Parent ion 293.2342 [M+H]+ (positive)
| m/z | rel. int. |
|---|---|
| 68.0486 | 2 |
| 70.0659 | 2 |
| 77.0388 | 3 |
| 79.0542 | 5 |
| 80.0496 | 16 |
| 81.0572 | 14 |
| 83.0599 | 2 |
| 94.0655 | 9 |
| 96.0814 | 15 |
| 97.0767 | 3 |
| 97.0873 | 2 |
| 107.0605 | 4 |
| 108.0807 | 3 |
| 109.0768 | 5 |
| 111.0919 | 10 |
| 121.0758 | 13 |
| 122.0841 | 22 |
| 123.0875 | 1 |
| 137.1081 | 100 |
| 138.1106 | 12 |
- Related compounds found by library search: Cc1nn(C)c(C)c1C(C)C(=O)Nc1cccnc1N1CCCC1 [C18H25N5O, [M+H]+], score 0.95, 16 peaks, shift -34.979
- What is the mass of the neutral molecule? 292.2263
- Which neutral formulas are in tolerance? C16H28N4O (+2.1 ppm), C15H33ClN2O (-4.2 ppm), C15H32O5 (+6.7 ppm), C9H25FN10 (+7.4 ppm), C13H32N4OS (-9.4 ppm); 7 CHNOPSFCl formulas within 10 ppm
- Provide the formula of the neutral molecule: C16H28N4O
- Peak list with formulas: 137.1081 C8H13N2+; 122.0841 C7H10N2+; 80.0496 C5H6N+
- Rings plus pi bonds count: 5
- Assigned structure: Cc1nn(C)c(C)c1C(C)NC(=O)CC1CCN(C)CC1
- MS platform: Bruker timsTOF Pro 2
- Collision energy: 60 eV
- CCS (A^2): 168.0
